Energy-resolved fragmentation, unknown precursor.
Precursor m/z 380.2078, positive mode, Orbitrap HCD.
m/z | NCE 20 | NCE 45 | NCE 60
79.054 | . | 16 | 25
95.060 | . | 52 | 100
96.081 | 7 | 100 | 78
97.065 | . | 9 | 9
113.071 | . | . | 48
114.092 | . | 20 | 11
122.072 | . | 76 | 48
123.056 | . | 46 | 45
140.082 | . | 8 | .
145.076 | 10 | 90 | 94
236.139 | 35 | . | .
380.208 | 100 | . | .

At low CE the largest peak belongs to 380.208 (C21H26N5O2+); by high CE, 95.060 (C5H7N2+) is largest.
ADDUCT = [M+H]+
FORMULA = C21H25N5O2
SMILES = Cc1cc(CC(=O)NC2CC(Cn3ccnc3-c3ccccc3)CC2O)n[nH]1
